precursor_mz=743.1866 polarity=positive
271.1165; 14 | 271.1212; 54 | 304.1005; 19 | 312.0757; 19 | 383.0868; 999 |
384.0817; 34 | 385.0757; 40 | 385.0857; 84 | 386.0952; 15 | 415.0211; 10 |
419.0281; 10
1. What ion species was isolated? [2M+Na]+
2. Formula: C15H21FN2O3S2
3. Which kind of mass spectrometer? Bruker timsTOF Pro 2
4. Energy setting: 60 eV
5. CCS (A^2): 259.9
